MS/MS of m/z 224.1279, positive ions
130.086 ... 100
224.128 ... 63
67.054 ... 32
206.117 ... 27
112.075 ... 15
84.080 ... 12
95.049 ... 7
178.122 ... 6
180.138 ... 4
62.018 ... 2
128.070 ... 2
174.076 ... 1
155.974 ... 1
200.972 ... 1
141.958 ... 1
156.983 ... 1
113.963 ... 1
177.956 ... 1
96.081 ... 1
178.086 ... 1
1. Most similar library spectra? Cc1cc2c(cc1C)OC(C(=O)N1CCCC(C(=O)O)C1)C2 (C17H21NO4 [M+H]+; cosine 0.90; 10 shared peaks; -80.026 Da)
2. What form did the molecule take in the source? [M+H]+
3. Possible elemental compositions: C10H19F2NS (0.0 ppm), C12H17NO3 (-1.0 ppm), C7H18ClN5O (+2.8 ppm), C6H18N5O2P (+3.6 ppm)
4. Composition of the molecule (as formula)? C12H17NO3
5. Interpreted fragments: 206.117 C12H16NO2+, 130.086 C6H12NO2+, 67.054 C5H7+
6. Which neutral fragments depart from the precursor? H2O (water) to 206.117
7. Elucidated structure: O=C(C1CC=CC1)N1CCCC(C(=O)O)C1
8. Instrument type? Orbitrap ID-X
9. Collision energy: 20% (normalized)
